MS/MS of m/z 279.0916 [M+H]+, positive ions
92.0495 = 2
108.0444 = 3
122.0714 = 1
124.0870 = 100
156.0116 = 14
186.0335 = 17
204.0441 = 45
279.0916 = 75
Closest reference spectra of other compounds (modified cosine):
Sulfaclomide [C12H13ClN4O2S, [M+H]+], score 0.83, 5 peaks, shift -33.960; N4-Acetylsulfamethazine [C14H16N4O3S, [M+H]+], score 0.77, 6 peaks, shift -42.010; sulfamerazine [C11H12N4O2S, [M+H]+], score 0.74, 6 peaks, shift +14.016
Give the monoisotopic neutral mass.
278.0837
Write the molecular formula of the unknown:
C12H14N4O2S
Proposed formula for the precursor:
C12H15N4O2S+
Major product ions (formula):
186.0335 C6H8N3O2S+; 156.0116 C6H6NO2S+; 124.0870 C6H10N3+
Interpret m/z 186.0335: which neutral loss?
C6H7N
Chemical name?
Sulfisomidine
Enter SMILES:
Cc1cc(NS(=O)(=O)c2ccc(N)cc2)nc(C)n1
Which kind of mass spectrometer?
Orbitrap ID-X
Energy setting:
NCE 20%
